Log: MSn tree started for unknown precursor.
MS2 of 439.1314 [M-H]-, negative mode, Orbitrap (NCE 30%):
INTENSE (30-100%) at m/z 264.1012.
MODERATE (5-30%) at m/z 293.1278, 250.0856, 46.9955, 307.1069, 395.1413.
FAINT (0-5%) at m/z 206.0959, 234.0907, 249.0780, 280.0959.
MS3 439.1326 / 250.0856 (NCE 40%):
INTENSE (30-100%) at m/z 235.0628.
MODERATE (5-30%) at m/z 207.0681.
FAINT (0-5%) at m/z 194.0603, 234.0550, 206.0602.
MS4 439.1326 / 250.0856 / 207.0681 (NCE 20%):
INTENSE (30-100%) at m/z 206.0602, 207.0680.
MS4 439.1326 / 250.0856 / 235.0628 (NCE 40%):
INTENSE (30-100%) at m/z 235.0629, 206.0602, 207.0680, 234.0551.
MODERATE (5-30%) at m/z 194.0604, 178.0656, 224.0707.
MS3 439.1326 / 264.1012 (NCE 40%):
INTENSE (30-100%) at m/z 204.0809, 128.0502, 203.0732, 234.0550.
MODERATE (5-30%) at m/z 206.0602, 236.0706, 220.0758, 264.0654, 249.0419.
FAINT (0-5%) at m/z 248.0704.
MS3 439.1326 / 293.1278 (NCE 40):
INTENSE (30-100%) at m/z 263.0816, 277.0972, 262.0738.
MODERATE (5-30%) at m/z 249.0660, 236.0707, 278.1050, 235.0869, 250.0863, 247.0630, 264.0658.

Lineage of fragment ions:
C23H23N2O5S-, minus C7H11NO3S gives C16H12NO2-, minus C2H3O gives C14H9NO-
C23H23N2O5S-, minus C7H11NO3S gives C16H12NO2-, minus CH3 gives C15H9NO2-
C23H23N2O5S-, minus C6H9NO3S gives C17H14NO2-
C23H23N2O5S-, minus C5H6O3S gives C18H17N2O2-
Formula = C23H24N2O5S
Smiles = COc1ccc(-c2cc(C(=O)NC(CCSC)C(=O)O)c3ccccc3n2)cc1OC
